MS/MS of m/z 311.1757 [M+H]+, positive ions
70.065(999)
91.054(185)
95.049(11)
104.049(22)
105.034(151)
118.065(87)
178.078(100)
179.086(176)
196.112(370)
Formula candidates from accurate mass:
C19H22N2O2 (+1.0 ppm), C12H22N8S (-1.3 ppm), C13H28Cl2N4 (-2.2 ppm); 14 CHNOPSFCl formulas within 5 ppm
Which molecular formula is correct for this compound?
C19H22N2O2
Major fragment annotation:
196.112 C14H14N+; 179.086 C14H11+; 178.078 C14H10+; 118.065 C8H8N+; 105.034 C7H5O+; 91.054 C7H7+; 70.065 C4H8N+
Marker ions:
91.054 = benzyl/tropylium, 70.065 = pyrrolinium (proline/pyrrolidine immonium)
SMILES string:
O=C(NC(c1ccccc1)C(O)c1ccccc1)C1CCCN1
Which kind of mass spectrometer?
Orbitrap ID-X
Collision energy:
60% (normalized)
